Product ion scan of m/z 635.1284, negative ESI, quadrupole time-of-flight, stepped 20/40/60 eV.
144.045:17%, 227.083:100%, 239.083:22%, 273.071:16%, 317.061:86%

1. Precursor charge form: [2M-H]-
2. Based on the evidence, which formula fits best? C15H14N2O4S
3. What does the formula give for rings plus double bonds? 10
4. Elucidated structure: C(=O)(NC1(C(=O)O)CCSC1)c1cc2ccccc2c(=O)[nH]1
5. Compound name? 3-(1-oxo-1,2-dihydroisoquinoline-3-amido)thiolane-3-carboxylic acid
